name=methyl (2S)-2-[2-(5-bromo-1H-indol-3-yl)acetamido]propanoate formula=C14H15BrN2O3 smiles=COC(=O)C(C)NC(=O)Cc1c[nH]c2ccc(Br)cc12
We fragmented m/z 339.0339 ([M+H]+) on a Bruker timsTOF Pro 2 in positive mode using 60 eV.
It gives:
# abundant, > 30 %
129.058 [C9H7N+]; 207.976 [C9H7BrN+]
# less abundant, 5–30 %
102.047; 128.050 [C9H6N+]
CCS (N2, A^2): 241.4
